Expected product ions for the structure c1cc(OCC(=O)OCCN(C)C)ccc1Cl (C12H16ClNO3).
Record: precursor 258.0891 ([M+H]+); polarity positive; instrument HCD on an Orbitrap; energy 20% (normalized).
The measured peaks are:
- >30%: 72.081 [C4H10N+],213.031 [C10H10ClO3+],258.089 [C12H17ClNO3+]
- 5-30%: 131.094 [C6H13NO2+]
- <5%: 86.036 [C4H6O2+],141.010 [C7H6ClO+]
